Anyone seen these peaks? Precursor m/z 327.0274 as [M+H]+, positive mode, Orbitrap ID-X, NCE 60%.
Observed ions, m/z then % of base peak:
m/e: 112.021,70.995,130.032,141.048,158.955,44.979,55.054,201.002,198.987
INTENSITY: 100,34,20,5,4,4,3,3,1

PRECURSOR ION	C12H16BrN4S+
FORMULA	C12H15BrN4S
GROUPS	tertiary amine, pyrazole, thiazole, aryl bromide
SMILES	Cc1nc(CN2CC(Cn3cc(Br)cn3)C2)cs1
